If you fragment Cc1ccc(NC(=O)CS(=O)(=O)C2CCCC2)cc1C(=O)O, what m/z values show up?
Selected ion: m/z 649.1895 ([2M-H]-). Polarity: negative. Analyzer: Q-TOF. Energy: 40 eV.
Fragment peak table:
324.0918 <100> C15H18NO5S-
176.0354 <63> C9H6NO3-
147.0486 <17> C6H11O2S-
173.0277 <8> C7H9O3S-
132.0451 <7> C8H6NO-
78.9865 <4> CH3O2S-
Ion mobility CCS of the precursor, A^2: 242.3
